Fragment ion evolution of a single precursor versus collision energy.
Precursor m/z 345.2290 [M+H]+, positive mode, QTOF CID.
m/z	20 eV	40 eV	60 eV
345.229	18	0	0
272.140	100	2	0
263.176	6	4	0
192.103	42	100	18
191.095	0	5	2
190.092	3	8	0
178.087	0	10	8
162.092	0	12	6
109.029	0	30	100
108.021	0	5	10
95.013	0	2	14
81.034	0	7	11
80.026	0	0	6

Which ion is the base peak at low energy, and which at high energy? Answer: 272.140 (C15H18N3O2+) and 109.029 (C6H5O2+), respectively.
Fragments: 272.140 C15H18N3O2+, 192.103 C11H14NO2+, 178.087 C10H12NO2+, 162.092 C10H12NO+, 109.029 C6H5O2+, 95.013 C5H3O2+, 81.034 C5H5O+
Formula: C19H28N4O2
Smiles: CCN(CC)Cc1ccc(C(=O)N2CCCC2Cn2cc(C)cn2)o1
